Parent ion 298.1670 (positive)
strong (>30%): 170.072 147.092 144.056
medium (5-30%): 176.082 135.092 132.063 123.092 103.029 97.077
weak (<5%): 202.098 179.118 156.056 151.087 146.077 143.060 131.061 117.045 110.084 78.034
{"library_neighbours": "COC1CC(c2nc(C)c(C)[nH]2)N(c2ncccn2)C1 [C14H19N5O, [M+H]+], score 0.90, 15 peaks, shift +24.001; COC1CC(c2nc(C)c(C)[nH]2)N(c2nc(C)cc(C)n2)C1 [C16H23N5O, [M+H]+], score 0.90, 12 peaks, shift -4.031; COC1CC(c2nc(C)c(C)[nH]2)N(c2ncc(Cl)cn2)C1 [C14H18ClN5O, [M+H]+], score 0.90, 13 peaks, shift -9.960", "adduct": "[M+H]+", "formula": "C16H19N5O", "fragments": "170.072 C10H8N3+, 147.092 C9H11N2+, 144.056 C8H6N3+", "smiles": "COC1CC(c2nc(C)c(C)[nH]2)N(c2ccc(C#N)cn2)C1", "instrument": "Bruker timsTOF Pro 2", "collision_energy": "40 eV"}
